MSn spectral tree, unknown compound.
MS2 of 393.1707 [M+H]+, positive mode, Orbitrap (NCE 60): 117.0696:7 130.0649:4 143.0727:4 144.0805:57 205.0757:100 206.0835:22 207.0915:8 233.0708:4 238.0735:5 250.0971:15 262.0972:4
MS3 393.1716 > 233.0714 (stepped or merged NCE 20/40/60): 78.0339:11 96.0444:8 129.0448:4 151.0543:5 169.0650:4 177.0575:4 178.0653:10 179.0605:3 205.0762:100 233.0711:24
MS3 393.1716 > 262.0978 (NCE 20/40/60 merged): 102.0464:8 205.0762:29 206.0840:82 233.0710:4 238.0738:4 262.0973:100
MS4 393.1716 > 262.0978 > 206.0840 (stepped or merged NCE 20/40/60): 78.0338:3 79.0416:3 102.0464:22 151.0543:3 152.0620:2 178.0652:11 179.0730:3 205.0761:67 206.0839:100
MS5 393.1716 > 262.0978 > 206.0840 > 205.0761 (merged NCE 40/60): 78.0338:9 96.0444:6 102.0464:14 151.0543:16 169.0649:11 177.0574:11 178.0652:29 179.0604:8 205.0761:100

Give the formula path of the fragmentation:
C25H21N4O+ -(C10H12N2)-> C15H9N2O+
C25H21N4O+ -(C9H9N)-> C16H12N3O+ -(C2H2NO)-> C14H10N2+ -(H)-> C14H9N2+
- Deduce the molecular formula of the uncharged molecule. C25H20N4O
- Write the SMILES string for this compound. n1ccccc1-c1cc(C(=O)NCCc2c[nH]c3ccccc23)c2ccccc2n1
